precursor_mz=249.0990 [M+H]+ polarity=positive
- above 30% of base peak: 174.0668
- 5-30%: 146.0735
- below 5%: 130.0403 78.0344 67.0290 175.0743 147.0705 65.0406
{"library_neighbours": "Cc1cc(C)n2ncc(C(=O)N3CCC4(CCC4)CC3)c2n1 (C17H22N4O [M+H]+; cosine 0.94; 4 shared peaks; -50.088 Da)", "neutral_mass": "248.0909", "formula": "C11H12N4O3", "fragments": "174.0668 C9H8N3O+, 130.0403 C7H4N3+", "groups": "carboxylic acid, amide, pyrazole, pyrimidine", "smiles": "Cc1cc(C)n2ncc(C(=O)NCC(=O)O)c2n1", "instrument": "Bruker timsTOF Pro 2", "collision_energy": "stepped 20/40/60 eV", "ccs": "152.6"}
